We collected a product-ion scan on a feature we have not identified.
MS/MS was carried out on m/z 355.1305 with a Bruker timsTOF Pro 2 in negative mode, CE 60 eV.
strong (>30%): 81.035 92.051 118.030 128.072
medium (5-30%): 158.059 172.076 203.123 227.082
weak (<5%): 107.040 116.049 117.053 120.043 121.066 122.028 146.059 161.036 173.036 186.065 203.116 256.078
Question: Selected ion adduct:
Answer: [M-H]-
Question: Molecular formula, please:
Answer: C19H20N2O5
Question: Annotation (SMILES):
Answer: Cc1ccc(C(=O)Nc2ccc(C(=O)N3CCC(C(=O)O)CC3)cc2)o1
